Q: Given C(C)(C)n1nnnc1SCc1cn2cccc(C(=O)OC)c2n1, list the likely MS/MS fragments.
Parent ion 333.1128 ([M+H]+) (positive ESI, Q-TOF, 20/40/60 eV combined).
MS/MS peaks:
117.045[3] "C7H5N2+", 129.046[2] "C8H5N2+", 130.053[3] "C8H6N2+", 134.007[2], 135.005[2], 136.040[3], 145.040[2] "C8H5N2O+", 161.018[15] "C8H5N2S+", 162.025[16] "C8H6N2S+", 177.067[3] "C9H9N2O2+", 189.013[36] "C9H5N2OS+", 189.067[5] "C10H9N2O2+", 207.023[4] "C9H7N2O2S+", 221.039[100] "C10H9N2O2S+", 333.113[7] "C14H17N6O2S+"
